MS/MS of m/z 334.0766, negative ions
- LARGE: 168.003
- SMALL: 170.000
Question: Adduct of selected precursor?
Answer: [M-H]-
Question: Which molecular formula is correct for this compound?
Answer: C16H15ClFN3O2
Question: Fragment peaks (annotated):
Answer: 168.003 C8H4ClFN-
Question: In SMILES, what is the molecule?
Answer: O=C1CC2CCC(CN1)N2C(=O)c1[nH]c2ccc(F)cc2c1Cl
Question: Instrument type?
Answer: Bruker timsTOF Pro 2
Question: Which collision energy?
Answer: 60 eV
Question: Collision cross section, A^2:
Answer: 174.9
